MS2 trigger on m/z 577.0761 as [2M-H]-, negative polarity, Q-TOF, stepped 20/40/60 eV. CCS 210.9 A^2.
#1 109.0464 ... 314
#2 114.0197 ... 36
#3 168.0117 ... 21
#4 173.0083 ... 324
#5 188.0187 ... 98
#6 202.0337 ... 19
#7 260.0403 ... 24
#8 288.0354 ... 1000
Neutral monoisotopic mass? 289.0420. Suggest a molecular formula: C11H12FNO5S. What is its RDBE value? 6. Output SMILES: Cc1cccc(F)c1S(=O)(=O)N1CC(O)(C(=O)O)C1.
